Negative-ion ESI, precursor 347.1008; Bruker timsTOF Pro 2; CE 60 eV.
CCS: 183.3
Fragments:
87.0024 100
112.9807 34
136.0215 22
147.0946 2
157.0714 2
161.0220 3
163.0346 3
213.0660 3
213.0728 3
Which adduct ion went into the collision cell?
[M-H]-
Calc. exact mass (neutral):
348.1079
State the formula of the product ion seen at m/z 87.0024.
C2H3N2S-
Composition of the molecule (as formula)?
C16H20N4OS2
Degree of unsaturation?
9
Candidate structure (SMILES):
CC1(CNC(=O)NCc2nnc(-c3ccccc3)s2)CCCS1
